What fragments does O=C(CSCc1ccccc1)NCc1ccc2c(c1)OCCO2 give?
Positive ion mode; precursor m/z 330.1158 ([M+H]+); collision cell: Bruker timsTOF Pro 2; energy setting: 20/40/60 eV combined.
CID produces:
77.0390 8
91.0547 16
105.0341 4
121.0654 5
123.0447 11
131.0497 2
149.0605 100
239.1066 4
